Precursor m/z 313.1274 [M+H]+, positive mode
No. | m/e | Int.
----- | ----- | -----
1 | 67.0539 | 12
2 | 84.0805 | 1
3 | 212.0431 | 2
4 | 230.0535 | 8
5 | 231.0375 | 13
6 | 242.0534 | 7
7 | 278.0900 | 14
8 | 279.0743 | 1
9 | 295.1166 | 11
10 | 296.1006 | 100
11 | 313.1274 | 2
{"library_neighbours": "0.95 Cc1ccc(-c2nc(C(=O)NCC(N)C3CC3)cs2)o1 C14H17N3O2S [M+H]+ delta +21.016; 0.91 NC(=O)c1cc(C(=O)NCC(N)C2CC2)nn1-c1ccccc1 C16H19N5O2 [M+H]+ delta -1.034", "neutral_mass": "312.1198", "formula": "C14H15F3N4O", "groups": "amide; primary amine; pyridine; imidazole; trifluoromethyl", "smiles": "NC(CNC(=O)c1cccn2cc(C(F)(F)F)nc12)C1CC1", "instrument": "Orbitrap ID-X", "collision_energy": "NCE 20%"}
